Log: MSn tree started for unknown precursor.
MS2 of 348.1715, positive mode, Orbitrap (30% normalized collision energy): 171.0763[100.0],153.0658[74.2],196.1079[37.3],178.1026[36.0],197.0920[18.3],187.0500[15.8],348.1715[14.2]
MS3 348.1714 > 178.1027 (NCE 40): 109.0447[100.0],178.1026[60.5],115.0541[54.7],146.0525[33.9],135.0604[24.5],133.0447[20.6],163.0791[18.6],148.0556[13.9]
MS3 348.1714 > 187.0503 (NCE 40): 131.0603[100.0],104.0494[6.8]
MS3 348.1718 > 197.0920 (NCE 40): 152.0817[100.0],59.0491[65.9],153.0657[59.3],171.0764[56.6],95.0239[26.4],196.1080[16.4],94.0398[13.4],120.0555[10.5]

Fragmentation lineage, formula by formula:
C18H23FN3O3+ -(C7H10N2O3)-> C11H13FN+
C18H23FN3O3+ -(C8H16FNO)-> C10H7N2O2+
C18H23FN3O3+ -(C9H10FN)-> C9H13N2O3+
How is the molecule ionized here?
[M+H]+
Deduce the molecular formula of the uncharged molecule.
C18H22FN3O3
Candidate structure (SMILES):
COCCn1ccc(C(=O)N2CCOC(c3cccc(F)c3)C2C)n1
